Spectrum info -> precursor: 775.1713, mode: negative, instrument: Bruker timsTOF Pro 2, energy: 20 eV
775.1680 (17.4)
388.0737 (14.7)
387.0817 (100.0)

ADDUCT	[2M-H]-
NEUTRAL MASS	388.0893
FORMULA	C19H17FN2O4S
PRECURSOR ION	C38H33F2N4O8S2-
